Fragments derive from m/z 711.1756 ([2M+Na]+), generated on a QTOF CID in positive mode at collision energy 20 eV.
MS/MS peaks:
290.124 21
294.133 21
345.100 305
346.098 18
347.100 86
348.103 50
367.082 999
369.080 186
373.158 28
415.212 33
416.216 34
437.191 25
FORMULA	C18H17ClN2O3
